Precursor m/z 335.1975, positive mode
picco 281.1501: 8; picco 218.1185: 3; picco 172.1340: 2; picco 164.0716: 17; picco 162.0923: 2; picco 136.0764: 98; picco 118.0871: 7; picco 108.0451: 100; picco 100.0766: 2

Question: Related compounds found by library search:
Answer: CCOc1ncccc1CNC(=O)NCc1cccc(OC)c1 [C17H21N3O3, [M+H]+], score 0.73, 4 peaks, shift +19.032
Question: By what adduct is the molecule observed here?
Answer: [M+H]+
Question: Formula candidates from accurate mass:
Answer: C11H23F5N6 (-0.6 ppm), C18H26N2O4 (+2.9 ppm), C12H27N6O3P (+6.0 ppm); 28 CHNOPSFCl formulas within 10 ppm
Question: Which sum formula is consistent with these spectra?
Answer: C18H26N2O4
Question: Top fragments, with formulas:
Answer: 164.0716 C9H10NO2+; 136.0764 C8H10NO+; 108.0451 C6H6NO+
Question: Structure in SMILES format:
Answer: CCOc1ccc(CC(=O)N2CCOC(COCC3CC3)C2)nc1
Question: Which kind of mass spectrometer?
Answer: Bruker timsTOF Pro 2
Question: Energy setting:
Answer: 40 eV
Question: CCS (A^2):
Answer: 186.7
